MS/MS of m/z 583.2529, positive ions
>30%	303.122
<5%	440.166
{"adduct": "[2M+Na]+", "neutral_mass": "280.1324", "formula": "C16H16N4O", "rdbe": "11", "instrument": "Bruker timsTOF Pro 2", "collision_energy": "20 eV", "ccs": "228.3"}
